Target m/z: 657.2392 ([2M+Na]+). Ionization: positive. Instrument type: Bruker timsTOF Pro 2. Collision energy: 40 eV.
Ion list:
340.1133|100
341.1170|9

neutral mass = 317.1239
formula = C15H18F3NO3
precursor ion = C30H36F6N2NaO6+
rdbe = 6
